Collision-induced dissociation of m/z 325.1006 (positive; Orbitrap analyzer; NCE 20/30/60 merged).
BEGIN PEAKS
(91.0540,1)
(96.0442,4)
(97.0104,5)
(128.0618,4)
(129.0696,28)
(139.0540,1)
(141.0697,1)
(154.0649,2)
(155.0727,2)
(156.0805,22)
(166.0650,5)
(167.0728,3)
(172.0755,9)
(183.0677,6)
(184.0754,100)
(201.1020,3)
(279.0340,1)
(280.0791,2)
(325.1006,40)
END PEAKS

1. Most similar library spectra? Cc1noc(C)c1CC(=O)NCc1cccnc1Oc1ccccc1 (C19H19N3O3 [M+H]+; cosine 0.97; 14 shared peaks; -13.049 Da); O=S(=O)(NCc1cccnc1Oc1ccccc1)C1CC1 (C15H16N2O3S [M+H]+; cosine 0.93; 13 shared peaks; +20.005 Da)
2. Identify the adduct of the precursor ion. [M+H]+
3. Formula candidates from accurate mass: C18H16N2O2S (+0.2 ppm), C16H10F2N6 (-0.5 ppm), C8H20ClF2N4O3P (+1.1 ppm), C15H20ClF3S (+2.1 ppm), C11H13FN8OS (+5.0 ppm); 38 CHNOPSFCl formulas within 5 ppm
4. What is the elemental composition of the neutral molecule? C18H16N2O2S
5. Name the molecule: N-[(2-PHENOXYPYRIDIN-3-YL)METHYL]-2-(THIOPHEN-3-YL)ACETAMIDE
6. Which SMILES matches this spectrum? c1(Oc2ccccc2)ncccc1CNC(=O)Cc1ccsc1
